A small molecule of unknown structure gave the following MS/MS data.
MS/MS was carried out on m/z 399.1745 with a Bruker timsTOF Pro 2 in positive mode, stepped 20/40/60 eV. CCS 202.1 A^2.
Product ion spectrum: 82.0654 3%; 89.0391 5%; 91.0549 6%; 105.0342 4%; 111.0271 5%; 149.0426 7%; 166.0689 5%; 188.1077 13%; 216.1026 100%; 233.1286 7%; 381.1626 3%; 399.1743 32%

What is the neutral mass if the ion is [M+H]+? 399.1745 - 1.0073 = 398.1672 Da.
117 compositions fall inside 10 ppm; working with C22H26N2O3S (+2.0 ppm; RDBE 11).
Main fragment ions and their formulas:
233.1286 C13H17N2O2+, loss of C9H10OS
216.1026 C13H14NO2+, loss of C9H13NOS
188.1077 C12H14NO+, loss of C10H13NO2S
149.0426 C9H9S+, loss of C13H18N2O3
91.0549 C7H7+, loss of C15H20N2O3S; benzyl/tropylium
Fragmentation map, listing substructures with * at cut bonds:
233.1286 *NC(=O)c1ccc(CN2CCCCC2=O)cc1
216.1026 *C(=O)c1ccc(CN2CCCCC2=O)cc1
188.1077 *c1ccc(CN2CCCCC2=O)cc1
91.0549 *Cc1ccc(*)cc1
Name: N-({4-methyl-4H,6H,7H-thieno[3,2-c]pyran-4-yl}methyl)-4-[(2-oxopiperidin-1-yl)methyl]benzamide; Formula: C22H26N2O3S; SMILES: CC1(CNC(=O)c2ccc(CN3CCCCC3=O)cc2)OCCc2sccc21
Stereo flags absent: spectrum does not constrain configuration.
